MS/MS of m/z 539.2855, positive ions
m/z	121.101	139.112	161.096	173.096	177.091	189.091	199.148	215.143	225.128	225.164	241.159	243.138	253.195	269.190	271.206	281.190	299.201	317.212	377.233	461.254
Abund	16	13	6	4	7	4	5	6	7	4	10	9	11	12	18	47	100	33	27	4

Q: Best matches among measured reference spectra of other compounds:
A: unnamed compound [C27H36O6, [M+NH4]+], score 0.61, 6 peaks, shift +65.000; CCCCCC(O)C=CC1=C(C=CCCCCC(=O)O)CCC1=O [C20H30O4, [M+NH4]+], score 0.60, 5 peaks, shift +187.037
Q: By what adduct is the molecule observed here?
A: [M+H]+
Q: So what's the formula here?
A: C28H42O10
Q: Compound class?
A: Terpene glycosides
Q: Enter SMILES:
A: CC(=O)OC12CC(C)C(O)C1C=C(COC1OC(CO)C(O)C(O)C1O)CCC1C(C=C(C)C2=O)C1(C)C
Q: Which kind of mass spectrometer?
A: Orbitrap ID-X
Q: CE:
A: NCE 15%
